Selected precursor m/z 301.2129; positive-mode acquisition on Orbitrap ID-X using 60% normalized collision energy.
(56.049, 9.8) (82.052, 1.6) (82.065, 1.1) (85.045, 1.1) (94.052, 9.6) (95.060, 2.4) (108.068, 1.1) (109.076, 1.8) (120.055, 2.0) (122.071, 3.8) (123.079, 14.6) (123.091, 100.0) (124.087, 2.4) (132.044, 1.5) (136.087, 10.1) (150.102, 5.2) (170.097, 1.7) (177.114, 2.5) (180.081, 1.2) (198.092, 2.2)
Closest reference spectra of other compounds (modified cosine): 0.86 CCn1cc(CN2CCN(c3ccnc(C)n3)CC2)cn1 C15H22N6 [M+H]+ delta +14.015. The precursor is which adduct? [M+H]+. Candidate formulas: C16H24N6 (-2.1 ppm), C15H28N2O4 (+2.4 ppm), C18H27F3 (-2.9 ppm). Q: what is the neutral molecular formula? C16H24N6. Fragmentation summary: 136.087 C7H10N3+, 123.091 C7H11N2+, 123.079 C6H9N3+, 94.052 C5H6N2+, 56.049 C3H6N+. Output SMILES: Cc1nccc(N2CCN(Cc3c(C)nn(C)c3C)CC2)n1.
